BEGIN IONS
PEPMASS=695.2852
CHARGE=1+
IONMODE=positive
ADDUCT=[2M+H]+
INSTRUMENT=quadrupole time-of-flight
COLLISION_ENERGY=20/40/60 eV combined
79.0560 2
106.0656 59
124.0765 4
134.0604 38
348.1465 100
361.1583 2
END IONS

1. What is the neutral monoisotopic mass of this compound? 347.1382
2. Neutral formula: C19H17N5O2
3. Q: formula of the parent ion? C38H35N10O4+
4. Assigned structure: Cc1cnc(-c2nc(-c3cccc(-n4c(C)c[nH]c4=O)c3)no2)c(C)c1
5. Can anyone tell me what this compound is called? 1-{3-[5-(3,5-dimethylpyridin-2-yl)-1,2,4-oxadiazol-3-yl]phenyl}-5-methyl-2,3-dihydro-1H-imidazol-2-one
